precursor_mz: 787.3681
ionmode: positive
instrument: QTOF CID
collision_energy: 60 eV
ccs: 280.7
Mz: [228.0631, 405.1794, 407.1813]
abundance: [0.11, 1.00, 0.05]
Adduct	[2M+Na]+
Formula	C22H26N2O4
Smiles	COc1ccccc1C1CCN(C(=O)c2ccccc2OCC(=O)N(C)C)C1
